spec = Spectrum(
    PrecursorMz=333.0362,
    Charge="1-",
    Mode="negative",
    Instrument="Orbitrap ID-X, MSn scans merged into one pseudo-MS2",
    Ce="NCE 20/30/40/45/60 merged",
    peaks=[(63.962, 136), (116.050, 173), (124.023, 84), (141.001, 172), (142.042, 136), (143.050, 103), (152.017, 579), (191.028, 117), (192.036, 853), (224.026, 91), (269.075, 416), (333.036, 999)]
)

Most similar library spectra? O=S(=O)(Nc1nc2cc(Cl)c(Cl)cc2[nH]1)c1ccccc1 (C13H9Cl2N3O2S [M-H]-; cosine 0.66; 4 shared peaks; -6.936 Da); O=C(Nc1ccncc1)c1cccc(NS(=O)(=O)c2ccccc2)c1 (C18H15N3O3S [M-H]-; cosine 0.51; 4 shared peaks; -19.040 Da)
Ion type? [M-H]-
State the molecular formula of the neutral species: C15H14N2O3S2
Note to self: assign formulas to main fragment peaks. 192.036 C9H8N2OS-; 191.028 C9H7N2OS-; 141.001 C6H5O2S-; 63.962 O2S-
Predicted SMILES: Cc1sc2nc(CS(=O)(=O)c3ccccc3)[nH]c(=O)c2c1C
